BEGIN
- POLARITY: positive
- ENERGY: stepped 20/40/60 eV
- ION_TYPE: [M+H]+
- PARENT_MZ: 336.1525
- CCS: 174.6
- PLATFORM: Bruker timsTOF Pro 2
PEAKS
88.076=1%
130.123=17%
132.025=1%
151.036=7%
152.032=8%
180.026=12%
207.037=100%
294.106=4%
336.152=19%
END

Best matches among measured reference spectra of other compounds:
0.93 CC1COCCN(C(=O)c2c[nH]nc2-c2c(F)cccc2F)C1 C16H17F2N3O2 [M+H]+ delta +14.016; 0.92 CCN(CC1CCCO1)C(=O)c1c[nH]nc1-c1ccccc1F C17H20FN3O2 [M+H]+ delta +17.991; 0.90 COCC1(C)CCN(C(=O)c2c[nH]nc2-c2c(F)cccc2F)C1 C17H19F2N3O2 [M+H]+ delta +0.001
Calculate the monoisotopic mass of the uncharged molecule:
335.1445
Which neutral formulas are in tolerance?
C17H19F2N3O2 (+2.1 ppm), C14H26ClN3O2S (+5.4 ppm), C10H16F3N9O (+6.7 ppm); 45 CHNOPSFCl formulas within 10 ppm
Q: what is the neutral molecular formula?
C17H19F2N3O2
Functional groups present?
amide, benzene ring, pyrrolidine, pyrazole, aryl fluoride
SMILES:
CC(C)OC1CCN(C(=O)c2c[nH]nc2-c2c(F)cccc2F)C1
